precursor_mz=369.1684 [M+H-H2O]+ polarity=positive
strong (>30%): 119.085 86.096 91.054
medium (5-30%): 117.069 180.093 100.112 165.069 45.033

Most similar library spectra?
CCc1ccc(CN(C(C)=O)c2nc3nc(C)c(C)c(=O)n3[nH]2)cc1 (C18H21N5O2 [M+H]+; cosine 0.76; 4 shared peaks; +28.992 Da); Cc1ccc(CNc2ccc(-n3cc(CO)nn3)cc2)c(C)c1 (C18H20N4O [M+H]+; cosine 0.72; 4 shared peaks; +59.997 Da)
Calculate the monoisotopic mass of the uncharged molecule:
386.1729
Give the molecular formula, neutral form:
C22H26O6
Fragmentation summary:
119.085 C9H11+; 117.069 C9H9+; 91.054 C7H7+
How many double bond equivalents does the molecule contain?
10
Propose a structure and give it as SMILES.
c1cc(CC)ccc1Cc1ccc2c(c1)C1(OC2)OC(CO)C(O)C(O)C1O
Give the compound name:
Tofogliflozin
Which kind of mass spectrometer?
Orbitrap ID-X
CE:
60% (normalized)
